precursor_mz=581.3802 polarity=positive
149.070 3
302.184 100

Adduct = [2M+Na]+
Formula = C15H25N3O2
Fragments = 302.184 C15H25N3NaO2+
Groups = urea
Smiles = CCc1cc(CNC(=O)NC(C)C2CCCCC2)on1
Name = 1-(1-cyclohexylethyl)-3-[(3-ethyl-1,2-oxazol-5-yl)methyl]urea
Instrument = Bruker timsTOF Pro 2
Collision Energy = 40 eV
Ccs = 247.2
